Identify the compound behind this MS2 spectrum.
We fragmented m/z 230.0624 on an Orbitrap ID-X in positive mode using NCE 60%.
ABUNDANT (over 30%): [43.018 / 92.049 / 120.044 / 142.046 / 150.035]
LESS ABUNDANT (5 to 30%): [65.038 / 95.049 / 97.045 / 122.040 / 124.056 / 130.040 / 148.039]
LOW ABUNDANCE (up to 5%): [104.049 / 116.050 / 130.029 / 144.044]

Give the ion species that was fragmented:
[M+H]+
Monoisotopic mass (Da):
229.0550
Ion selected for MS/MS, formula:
C10H10F2NO3+
Annotate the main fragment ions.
150.035 C8H5FNO+; 148.039 C8H6NO2+; 142.046 C7H6F2N+; 124.056 C7H7FN+; 122.040 C7H5FN+; 120.044 C7H6NO+; 92.049 C6H6N+; 43.018 C2H3O+
What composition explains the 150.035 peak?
C8H5FNO+
Loss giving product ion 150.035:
C2H5FO2
Composition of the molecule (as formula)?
C10H9F2NO3
Degrees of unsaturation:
6
Groups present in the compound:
carboxylic acid, amide, benzene ring
What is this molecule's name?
2-(2-acetamidophenyl)-2,2-difluoroacetic acid
Top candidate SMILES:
CC(=O)Nc1ccccc1C(F)(F)C(=O)O
